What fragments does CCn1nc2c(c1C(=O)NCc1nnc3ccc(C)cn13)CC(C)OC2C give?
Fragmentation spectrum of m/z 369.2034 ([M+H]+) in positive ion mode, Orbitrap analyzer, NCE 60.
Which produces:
Mz=67.0176 intensity=5
Mz=107.0601 intensity=6 assignment=C6H7N2+
Mz=110.0597 intensity=12
Mz=133.0758 intensity=9 assignment=C8H9N2+
Mz=134.0710 intensity=19 assignment=C7H8N3+
Mz=135.0550 intensity=9 assignment=C7H7N2O+
Mz=146.0710 intensity=100 assignment=C8H8N3+
Mz=153.0656 intensity=29
Mz=161.1073 intensity=5 assignment=C10H13N2+
Mz=163.0864 intensity=47 assignment=C9H11N2O+
Mz=189.1022 intensity=6 assignment=C11H13N2O+
Mz=207.1127 intensity=5 assignment=C11H15N2O2+
